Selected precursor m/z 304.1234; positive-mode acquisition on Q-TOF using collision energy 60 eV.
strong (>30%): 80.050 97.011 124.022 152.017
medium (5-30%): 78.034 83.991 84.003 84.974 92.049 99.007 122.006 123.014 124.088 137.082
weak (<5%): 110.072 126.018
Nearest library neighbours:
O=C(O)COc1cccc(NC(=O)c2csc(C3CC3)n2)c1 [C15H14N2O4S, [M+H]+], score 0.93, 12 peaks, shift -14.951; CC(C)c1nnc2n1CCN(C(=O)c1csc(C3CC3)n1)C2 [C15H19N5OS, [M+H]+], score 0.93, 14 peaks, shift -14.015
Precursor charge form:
[M+H]+
Neutral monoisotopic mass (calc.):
303.1154
Formula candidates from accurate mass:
C14H17N5OS (+2.4 ppm), C8H19F2N5O3S (-5.1 ppm), C9H17F4N5S (+6.7 ppm), C13H21NO5S (+6.9 ppm); 35 CHNOPSFCl formulas within 10 ppm
Formula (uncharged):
C14H17N5OS
Which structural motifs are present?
amide, thiazole
Report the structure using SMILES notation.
CCc1nnc2n1CCN(C(=O)c1csc(C3CC3)n1)C2
